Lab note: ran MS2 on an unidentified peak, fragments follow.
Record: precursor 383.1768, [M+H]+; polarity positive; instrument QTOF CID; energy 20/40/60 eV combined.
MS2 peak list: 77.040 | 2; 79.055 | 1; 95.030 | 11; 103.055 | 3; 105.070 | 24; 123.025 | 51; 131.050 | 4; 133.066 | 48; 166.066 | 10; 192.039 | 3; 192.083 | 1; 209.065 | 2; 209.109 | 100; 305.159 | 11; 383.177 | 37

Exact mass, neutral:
382.1693
Composition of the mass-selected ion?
C22H24FN2O3+
For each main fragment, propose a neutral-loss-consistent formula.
209.109 C11H14FN2O+; 166.066 C9H9FNO+; 123.025 C7H4FO+; 95.030 C6H4F+
Formula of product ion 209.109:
C11H14FN2O+
Which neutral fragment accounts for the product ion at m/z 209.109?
C11H10O2
Formula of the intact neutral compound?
C22H23FN2O3
rdbe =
12
Which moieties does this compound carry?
amide, benzene ring, piperazine, aryl fluoride
Predicted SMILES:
O=C(CC1CCOc2ccccc21)N1CCN(C(=O)c2cccc(F)c2)CC1
Record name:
2-(3,4-dihydro-2H-1-benzopyran-4-yl)-1-[4-(3-fluorobenzoyl)piperazin-1-yl]ethan-1-one
